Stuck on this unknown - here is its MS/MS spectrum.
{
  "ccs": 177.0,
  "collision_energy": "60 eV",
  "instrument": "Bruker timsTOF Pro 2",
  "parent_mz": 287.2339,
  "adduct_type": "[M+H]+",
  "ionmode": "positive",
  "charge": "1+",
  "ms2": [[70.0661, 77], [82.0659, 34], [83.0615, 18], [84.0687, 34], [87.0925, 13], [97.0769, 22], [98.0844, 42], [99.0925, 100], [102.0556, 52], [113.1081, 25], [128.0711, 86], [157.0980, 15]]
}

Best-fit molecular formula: C15H30N2O3
What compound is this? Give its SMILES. CC(C)OCC(=O)N1CCN(CC(O)C(C)(C)C)CC1
